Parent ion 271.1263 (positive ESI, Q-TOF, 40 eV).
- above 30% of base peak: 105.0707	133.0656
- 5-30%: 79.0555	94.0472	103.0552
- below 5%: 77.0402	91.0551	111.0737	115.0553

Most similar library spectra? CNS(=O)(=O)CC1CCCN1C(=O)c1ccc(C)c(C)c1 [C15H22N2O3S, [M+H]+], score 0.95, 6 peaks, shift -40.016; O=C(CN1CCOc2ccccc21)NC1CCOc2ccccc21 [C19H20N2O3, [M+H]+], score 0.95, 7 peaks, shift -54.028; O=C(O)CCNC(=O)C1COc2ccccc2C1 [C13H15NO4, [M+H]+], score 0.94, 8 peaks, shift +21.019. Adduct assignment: [M+H]+. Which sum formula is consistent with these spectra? C13H16F2N2O2. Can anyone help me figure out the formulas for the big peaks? 94.0472 C3H6F2N+. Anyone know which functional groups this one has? amide, primary amine, benzene ring. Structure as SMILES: C(=O)(NCC(F)(F)CN)C1CCOc2ccccc21.
